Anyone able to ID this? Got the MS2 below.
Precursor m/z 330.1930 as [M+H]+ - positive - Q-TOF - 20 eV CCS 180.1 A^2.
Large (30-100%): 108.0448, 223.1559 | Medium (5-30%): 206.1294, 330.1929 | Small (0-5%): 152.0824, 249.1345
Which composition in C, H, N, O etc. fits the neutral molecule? C17H23N5O2. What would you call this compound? N-[1-(4-ethyl-3-oxo-3,4-dihydropyrazin-2-yl)piperidin-4-yl]-2-methyl-1H-pyrrole-3-carboxamide. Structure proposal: CCn1ccnc(N2CCC(NC(=O)c3cc[nH]c3C)CC2)c1=O.
